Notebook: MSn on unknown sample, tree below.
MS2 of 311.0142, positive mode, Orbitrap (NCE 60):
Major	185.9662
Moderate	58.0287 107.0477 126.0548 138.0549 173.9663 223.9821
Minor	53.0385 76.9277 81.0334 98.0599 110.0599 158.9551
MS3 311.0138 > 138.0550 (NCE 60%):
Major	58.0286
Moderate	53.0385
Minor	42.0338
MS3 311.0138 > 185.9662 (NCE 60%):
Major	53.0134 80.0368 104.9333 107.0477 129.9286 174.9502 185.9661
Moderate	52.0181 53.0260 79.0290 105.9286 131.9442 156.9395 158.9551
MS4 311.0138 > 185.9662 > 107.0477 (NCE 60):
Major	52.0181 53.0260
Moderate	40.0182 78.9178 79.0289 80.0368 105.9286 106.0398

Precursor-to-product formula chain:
C11H12BrN4O2+ -(C4H4BrN3)-> C7H8NO2+
C11H12BrN4O2+ -(C6H7NO2)-> C5H5BrN3+ -(Br)-> C5H5N3+
Fragmented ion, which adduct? [M+H]+. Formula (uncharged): C11H11BrN4O2. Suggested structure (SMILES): CN1C(=O)C2CN(c3ncc(Br)cn3)CC2C1=O.
